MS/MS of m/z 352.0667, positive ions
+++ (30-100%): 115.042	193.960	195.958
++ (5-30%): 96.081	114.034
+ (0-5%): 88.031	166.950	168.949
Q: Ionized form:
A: [M+H]+
Q: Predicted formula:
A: C15H18BrN3O2
Q: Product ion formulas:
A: 193.960 C8H5BrN+, 166.950 C7H4Br+, 115.042 C8H5N+, 114.034 C8H4N+, 96.081 C6H10N+
Q: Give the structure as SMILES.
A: NC(=O)CC1(O)CCCN(Cc2ccc(C#N)cc2Br)C1
Q: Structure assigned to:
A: 2-{1-[(2-bromo-4-cyanophenyl)methyl]-3-hydroxypiperidin-3-yl}acetamide
Q: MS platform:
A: Bruker timsTOF Pro 2
Q: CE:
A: 60 eV
Q: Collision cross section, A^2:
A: 171.0
